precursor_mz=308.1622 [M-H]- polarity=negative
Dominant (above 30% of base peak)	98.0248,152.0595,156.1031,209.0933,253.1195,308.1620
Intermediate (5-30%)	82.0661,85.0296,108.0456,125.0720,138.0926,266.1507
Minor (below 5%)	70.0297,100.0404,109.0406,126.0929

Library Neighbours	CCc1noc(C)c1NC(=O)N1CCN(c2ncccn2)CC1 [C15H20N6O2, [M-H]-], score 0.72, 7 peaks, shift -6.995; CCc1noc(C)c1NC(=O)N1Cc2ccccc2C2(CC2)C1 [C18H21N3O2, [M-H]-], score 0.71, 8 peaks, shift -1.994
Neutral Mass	309.1689
Candidate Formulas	C15H29ClFNS (+0.5 ppm), C15H23N3O4 (+2.0 ppm), C13H28NO5P (-3.3 ppm), C15H26ClF2NO (+7.7 ppm), C12H27N3O4S (-8.9 ppm); 21 CHNOPSFCl formulas within 10 ppm
Formula	C15H23N3O4
Precursor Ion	C15H22N3O4-
Fragments	253.1195 C12H17N2O4-; 209.0933 C10H13N2O3-; 156.1031 C8H14NO2-; 152.0595 C7H8N2O2-; 108.0456 C6H6NO-; 98.0248 C4H4NO2-; 85.0296 C4H5O2-; 82.0661 C5H8N-
Groups	urea, morpholine
Smiles	CCc1noc(C)c1NC(=O)N1CC(C)OC2(CCOC2)C1
Instrument	Bruker timsTOF Pro 2
Collision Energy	stepped 20/40/60 eV
Ccs	176.7
